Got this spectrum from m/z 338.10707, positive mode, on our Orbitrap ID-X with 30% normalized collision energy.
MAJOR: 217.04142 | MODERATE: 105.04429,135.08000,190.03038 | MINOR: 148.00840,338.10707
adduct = [M+H]+
neutral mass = 337.0997
precursor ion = C17H16N5OS+
formula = C17H15N5OS
smiles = c1(-c2ccccn2)nnc2sc(COc3c(C)cccc3C)nn12
name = 2,6-dimethylphenyl [3-(2-pyridinyl)[1,2,4]triazolo[3,4-b][1,3,4]thiadiazol-6-yl]methyl ether
